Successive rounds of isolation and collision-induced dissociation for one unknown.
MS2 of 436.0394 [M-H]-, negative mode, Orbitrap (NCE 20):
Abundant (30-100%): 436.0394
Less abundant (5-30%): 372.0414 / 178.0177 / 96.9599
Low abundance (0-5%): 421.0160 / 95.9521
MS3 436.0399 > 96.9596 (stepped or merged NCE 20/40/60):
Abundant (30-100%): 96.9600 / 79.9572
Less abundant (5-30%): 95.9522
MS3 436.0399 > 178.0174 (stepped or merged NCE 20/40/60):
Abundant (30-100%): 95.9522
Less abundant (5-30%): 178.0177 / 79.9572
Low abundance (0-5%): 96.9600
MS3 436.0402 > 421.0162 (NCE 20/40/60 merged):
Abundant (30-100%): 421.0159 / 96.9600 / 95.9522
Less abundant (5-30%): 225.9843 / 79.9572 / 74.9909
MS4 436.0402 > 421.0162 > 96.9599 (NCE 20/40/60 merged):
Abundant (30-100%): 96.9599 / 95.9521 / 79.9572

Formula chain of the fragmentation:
C12H22NO10S3- -(C12H21NO6S2)-> HO4S-
C12H22NO10S3- -(C7H14O6S2)-> C5H8NO4S-
C12H22NO10S3- -(CH3)-> C11H19NO10S3- -(C11H18NO6S2)-> HO4S-
FORMULA	C12H23NO10S3
CLASS	Organic oxygen compounds > Organooxygen compounds > Carbohydrates and carbohydrate conjugates
NP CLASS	Amino acids and Peptides; Amino acid glycosides; Glucosinolates
SMILES	C[S+]([O-])CCCCC(=NOS(=O)(=O)O)SC1OC(CO)C(O)C(O)C1O
NAME	Glucoraphanin
REPORTED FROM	Brassica oleracea, Brassica rapa, among others
